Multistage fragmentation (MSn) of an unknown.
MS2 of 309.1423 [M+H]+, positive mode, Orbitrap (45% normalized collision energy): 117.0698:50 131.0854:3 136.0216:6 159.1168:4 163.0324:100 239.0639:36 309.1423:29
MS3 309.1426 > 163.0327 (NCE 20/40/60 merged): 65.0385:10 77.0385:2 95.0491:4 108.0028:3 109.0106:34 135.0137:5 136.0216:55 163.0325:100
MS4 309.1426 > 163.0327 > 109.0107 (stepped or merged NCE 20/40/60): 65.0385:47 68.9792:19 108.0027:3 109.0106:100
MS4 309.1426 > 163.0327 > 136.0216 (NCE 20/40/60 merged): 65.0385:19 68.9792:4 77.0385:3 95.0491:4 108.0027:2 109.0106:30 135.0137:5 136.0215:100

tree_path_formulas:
C19H21N2S+ -(C11H14)-> C8H7N2S+ -(C2H2N2)-> C6H5S+
C19H21N2S+ -(C11H14)-> C8H7N2S+ -(CHN)-> C7H6NS+
1. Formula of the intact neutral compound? C19H20N2S
2. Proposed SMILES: C(C)(C)C1CN2C(=NC1c1ccccc1)Sc1ccccc12
